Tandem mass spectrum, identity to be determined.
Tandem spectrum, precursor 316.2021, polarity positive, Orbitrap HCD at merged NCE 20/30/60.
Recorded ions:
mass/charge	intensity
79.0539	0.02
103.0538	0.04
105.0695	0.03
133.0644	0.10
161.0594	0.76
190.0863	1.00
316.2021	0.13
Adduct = [M+H]+
Formula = C18H25N3O2
Smiles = COc1ccc(C(=O)N2CC3CCCC3(N)C2)c2c1CNCC2
